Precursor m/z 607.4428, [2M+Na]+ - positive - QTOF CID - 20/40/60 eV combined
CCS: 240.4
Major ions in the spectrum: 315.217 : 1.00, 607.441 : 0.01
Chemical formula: C16H28N4O
